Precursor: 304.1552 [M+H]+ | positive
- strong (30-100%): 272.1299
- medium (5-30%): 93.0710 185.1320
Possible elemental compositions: C14H22FNO5 (-0.9 ppm), C17H21NO4 (+2.9 ppm), C7H20ClF2N9 (-6.3 ppm); 23 CHNOPSFCl formulas within 10 ppm. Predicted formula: C17H21NO4. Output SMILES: COCc1cc(NC(=O)C23CCC(CC2)C3)cc(C(=O)O)c1. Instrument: Bruker timsTOF Pro 2. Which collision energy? 20 eV. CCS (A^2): 250.1.
